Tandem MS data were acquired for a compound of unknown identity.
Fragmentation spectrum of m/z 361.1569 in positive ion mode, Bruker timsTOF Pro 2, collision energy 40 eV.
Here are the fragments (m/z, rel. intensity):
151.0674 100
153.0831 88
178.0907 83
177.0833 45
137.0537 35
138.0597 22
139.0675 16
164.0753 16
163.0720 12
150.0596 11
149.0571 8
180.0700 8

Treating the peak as [M+H]+ leaves a neutral of 361.1569 - 1.0073 = 360.1496 Da.
There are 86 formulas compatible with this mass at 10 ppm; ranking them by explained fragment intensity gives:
C16H22F2N2O5 -0.2 ppm, 90%
C19H21FN2O4 +3.0 ppm, 90%
C12H21FN8O2S +1.1 ppm, 88%
C17H18F2N6O -3.9 ppm, 88%
Fragment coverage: C19H21FN2O4 equals C16H22F2N2O5. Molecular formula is C19H21FN2O4 (+3.0 ppm, RDBE 10).
Assigned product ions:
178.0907 C10H11FN2+, loss of C9H11O4
177.0833 C10H10FN2+, loss of C9H12O4
164.0753 C9H9FN2+, loss of C10H13O4
153.0831 C8H10FN2+, loss of C11H12O4
151.0674 C8H8FN2+, loss of C11H14O4
139.0675 C7H8FN2+, loss of C12H14O4
138.0597 C7H7FN2+, loss of C12H15O4
Assigned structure COc1ccc(OCC(O)CN2CCC(=O)Nc3cc(F)ccc32)cc1; molecular formula C19H21FN2O4.
